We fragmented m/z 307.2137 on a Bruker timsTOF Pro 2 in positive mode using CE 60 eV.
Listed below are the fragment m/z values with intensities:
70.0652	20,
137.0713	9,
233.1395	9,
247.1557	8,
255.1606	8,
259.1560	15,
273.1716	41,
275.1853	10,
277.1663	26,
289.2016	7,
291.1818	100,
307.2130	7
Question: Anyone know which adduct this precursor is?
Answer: [M+H]+
Question: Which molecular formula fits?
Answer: C16H26N4O2
Question: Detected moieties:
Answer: alcohol, aniline nitrogen, pyrrolidine, pyrimidine
Question: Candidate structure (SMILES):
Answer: CC(C)(C)c1nc(N2CCC(O)C2)cc(N2CCC(O)C2)n1
